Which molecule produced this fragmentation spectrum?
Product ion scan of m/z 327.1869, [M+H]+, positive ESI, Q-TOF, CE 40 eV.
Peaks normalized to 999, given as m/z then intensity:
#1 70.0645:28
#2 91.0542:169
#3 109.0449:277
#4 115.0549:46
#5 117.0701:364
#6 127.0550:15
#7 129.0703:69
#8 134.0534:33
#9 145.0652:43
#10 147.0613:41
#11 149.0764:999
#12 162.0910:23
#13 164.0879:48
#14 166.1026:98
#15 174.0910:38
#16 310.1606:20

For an [M+H]+ ion, the uncharged species has mass 327.1869 - 1.0073 = 326.1796 Da.
Considering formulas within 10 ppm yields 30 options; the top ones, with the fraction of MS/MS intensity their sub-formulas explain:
C20H23FN2O +0.6 ppm, 100%
C17H24F2N2O2 -2.9 ppm, 99%
C18H28FO2P -4.5 ppm, 88%
C13H20F2N8 +5.3 ppm, 100%
C17H27FN2OS -9.8 ppm, 99%
Explained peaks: C20H23FN2O ties C13H20F2N8. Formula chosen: C20H23FN2O (+0.6 ppm, RDBE 10).
Assigned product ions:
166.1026 C10H13FN+, loss of C10H11NO
164.0879 C10H11FN+, loss of C10H13NO
149.0764 C10H10F+, loss of C10H14N2O
129.0703 C10H9+, loss of C10H15FN2O
117.0701 C9H9+, loss of C11H15FN2O
109.0449 C7H6F+, loss of C13H18N2O; fluorobenzyl
91.0542 C7H7+, loss of C13H17FN2O; benzyl/tropylium
In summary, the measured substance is NC(CCC(=O)N1CCCC1c1ccc(F)cc1)c1ccccc1, of composition C20H23FN2O.
